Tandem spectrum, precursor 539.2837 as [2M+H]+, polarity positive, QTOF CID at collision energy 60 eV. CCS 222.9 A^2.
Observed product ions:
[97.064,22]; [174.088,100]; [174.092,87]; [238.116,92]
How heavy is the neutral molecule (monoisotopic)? 269.1376. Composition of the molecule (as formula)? C12H19N3O4. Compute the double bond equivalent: 5. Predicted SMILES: C(OC)c1nn(CCNC(=O)C2CCCC2)c(=O)o1.
